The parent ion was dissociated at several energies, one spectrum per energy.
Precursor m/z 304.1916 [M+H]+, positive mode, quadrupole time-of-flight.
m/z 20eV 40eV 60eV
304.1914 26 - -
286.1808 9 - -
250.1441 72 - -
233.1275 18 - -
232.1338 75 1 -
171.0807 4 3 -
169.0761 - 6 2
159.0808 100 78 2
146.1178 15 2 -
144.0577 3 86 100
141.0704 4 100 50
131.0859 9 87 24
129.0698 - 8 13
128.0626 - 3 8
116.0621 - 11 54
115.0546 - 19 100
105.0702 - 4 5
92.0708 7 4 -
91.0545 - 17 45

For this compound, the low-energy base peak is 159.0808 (C11H11O+) and the high-energy base peak is 115.0546 (C9H7+).
1. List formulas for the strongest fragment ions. 250.1441 C14H20NO3+; 232.1338 C14H18NO2+; 159.0808 C11H11O+; 146.1178 C7H16NO2+; 144.0577 C10H8O+; 141.0704 C11H9+; 131.0859 C10H11+; 129.0698 C10H9+
2. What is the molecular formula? C18H25NO3
3. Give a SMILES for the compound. Cc1cccc(C2CC2C(=O)NCC(O)COCC2CC2)c1
4. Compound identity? N-[3-(cyclopropylmethoxy)-2-hydroxypropyl]-2-(3-methylphenyl)cyclopropane-1-carboxamide
